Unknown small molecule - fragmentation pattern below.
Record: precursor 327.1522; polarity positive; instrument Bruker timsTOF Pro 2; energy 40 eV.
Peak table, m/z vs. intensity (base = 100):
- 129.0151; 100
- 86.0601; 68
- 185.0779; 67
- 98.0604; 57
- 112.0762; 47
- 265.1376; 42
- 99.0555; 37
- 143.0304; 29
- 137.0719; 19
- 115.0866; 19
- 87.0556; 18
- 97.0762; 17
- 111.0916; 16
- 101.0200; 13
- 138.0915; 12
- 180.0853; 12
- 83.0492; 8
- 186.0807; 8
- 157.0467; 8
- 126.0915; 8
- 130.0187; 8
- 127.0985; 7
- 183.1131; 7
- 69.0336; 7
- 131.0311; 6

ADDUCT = [M+H]+
NEUTRAL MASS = 326.1442
PRECURSOR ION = C16H21F2N2O3+
FRAGMENTS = 185.0779 C10H11F2O+, 129.0151 C6H3F2O+, 86.0601 C4H8NO+
FORMULA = C16H20F2N2O3
RDBE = 7
GROUPS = amide; lactam; benzene ring; aryl fluoride
SMILES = Fc1ccc(OC(C(=O)N2CCNC(=O)CC2)C(C)C)c(F)c1
